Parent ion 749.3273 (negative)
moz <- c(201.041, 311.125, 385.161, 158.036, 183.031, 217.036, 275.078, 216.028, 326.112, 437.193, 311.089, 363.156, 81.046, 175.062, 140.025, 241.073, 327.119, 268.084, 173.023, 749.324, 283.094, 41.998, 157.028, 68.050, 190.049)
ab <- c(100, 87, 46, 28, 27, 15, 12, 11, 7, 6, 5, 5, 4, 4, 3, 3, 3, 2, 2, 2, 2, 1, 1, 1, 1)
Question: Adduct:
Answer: [M-H]-
Question: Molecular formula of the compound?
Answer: C37H42N12O6
Question: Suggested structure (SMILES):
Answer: CCn1nc(C)cc1C(=O)Nc1nc2cc(C(N)=O)ccc2n1CC=CCn1c(NC(=O)c2cc(C)nn2CC)nc2cc(C(N)=O)cc(OCCCO)c21
Question: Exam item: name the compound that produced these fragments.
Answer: STING agonist-3
Question: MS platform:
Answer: Orbitrap ID-X, MSn scans merged into one pseudo-MS2
Question: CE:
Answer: stepped or merged NCE 20/30/40/60
